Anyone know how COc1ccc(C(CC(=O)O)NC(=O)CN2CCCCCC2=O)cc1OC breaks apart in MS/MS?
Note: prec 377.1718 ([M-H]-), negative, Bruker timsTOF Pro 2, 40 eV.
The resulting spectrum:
73.0412 10 <C2H5N2O-> / 95.0499 5 <C6H7O-> / 99.0198 5 <C3H3N2O2-> / 151.0872 23 <C8H11N2O-> / 169.0984 100 <C8H13N2O2-> / 224.0925 14 <C11H14NO4->.
Collision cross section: 194.1
